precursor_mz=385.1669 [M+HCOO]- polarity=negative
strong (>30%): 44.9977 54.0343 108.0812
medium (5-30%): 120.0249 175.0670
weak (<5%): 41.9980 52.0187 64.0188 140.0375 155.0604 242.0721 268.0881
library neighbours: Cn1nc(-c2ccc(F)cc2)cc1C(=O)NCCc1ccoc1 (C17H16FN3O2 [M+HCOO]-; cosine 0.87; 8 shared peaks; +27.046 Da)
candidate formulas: C15H30Cl2N2O2 (+0.8 ppm), C9H19F3N10O (-2.5 ppm), C19H21FN4O (-3.7 ppm), C13H29ClN4O2S (-3.8 ppm); 23 CHNOPSFCl formulas within 5 ppm
formula: C19H21FN4O
precursor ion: C20H22FN4O3-
smiles: Cn1nc(-c2ccc(F)cc2)cc1C(=O)NCC#CCN1CCCC1
instrument: Orbitrap ID-X
collision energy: NCE 60
